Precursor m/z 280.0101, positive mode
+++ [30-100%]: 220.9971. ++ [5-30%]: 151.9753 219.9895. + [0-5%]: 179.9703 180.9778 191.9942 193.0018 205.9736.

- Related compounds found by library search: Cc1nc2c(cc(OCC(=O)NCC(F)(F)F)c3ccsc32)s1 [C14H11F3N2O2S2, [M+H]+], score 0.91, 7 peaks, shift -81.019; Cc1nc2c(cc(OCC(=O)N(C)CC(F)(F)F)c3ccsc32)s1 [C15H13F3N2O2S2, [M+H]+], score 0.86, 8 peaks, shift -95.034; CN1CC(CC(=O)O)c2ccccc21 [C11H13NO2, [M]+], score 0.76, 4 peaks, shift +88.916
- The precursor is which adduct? [M+H]+
- Proposed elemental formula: C12H9NO3S2
- Determine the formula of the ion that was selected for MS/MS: C12H10NO3S2+
- Main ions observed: 220.9971 C10H7NOS2+; 219.9895 C10H6NOS2+; 205.9736 C9H4NOS2+; 193.0018 C9H7NS2+; 191.9942 C9H6NS2+
- From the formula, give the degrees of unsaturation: 9
- List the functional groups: carboxylic acid; benzene ring; thiophene; thiazole
- SMILES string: Cc1nc2c(cc(OCC(=O)O)c3ccsc32)s1
- Instrument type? Bruker timsTOF Pro 2
- Energy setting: 40 eV
- Collision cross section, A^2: 158.8
